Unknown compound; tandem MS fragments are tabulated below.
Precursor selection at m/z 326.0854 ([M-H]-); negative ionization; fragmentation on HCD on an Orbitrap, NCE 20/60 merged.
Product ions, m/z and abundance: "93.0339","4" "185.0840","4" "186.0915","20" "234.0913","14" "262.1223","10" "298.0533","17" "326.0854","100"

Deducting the [M-H]- adduct from the precursor gives 326.0854 + 1.0073 = 327.0927 Da.
Only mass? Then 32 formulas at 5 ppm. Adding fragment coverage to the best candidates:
C8H15F2N7O3S +0.5 ppm, 100%
C18H17NO3S -0.7 ppm, 100%
C10H21N3O5S2 +1.3 ppm, 100%
On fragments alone C18H17NO3S and C10H21N3O5S2 are a draw. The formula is C18H17NO3S (-0.7 ppm, RDBE 11).
Given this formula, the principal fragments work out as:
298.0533 C16H12NO3S-, loss of ethylene (C2H4)
186.0915 C12H12NO-, loss of C6H4O2S
185.0840 C12H11NO-, loss of C6H5O2S
For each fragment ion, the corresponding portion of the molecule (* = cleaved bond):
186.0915 *Nc1ccc2oc3c(c2c1)CCCC3
185.0840 *Nc1ccc2oc3c(c2c1)CCCC3
The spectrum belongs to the C18H17NO3S compound O=S(=O)(Nc1ccc2oc3c(c2c1)CCCC3)c1ccccc1.
